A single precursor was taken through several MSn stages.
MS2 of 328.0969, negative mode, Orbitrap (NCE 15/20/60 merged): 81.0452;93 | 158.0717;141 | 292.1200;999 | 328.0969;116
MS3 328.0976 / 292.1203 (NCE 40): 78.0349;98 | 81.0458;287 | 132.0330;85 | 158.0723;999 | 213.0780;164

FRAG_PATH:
C16H15ClN5O-, minus ClH gives C16H14N5O-
{"adduct": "[M+Cl]-", "formula": "C16H15N5O", "smiles": "C(=O)(NCc1ccc(-n2ccnc2C)nc1)c1cccnc1"}
